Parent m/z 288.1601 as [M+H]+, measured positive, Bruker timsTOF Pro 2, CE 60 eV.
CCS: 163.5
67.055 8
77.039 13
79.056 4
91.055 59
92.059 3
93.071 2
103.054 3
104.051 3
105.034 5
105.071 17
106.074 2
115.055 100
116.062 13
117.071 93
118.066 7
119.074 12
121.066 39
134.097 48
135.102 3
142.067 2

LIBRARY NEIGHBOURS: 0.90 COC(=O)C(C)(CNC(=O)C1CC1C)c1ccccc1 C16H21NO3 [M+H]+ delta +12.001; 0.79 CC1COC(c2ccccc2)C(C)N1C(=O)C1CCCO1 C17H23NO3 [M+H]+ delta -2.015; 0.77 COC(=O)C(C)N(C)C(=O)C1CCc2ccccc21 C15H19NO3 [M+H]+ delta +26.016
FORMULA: C17H21NO3
DIAGNOSTIC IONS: 77.039 = phenyl
SMILES: c1ccc(C(C)(CNC(=O)C2CC=CC2)C(=O)OC)cc1
